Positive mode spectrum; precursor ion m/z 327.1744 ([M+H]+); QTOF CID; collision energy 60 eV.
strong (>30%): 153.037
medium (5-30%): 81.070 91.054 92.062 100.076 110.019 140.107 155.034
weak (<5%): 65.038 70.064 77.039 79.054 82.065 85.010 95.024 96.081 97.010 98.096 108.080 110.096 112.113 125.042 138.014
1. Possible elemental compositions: C16H23F5O (+0.7 ppm), C16H26N2O3S (+2.2 ppm), C19H22F4 (+4.2 ppm), C18H24F2O3 (-6.8 ppm), C13H30N2O3S2 (-8.2 ppm); 37 CHNOPSFCl formulas within 10 ppm
2. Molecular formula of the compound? C16H26N2O3S
3. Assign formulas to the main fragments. 153.037 C8H9OS+; 140.107 C8H14NO+; 100.076 C5H10NO+
4. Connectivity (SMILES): CCc1cc(C(=O)NCC(C)(O)CN2CCOCC2)sc1C
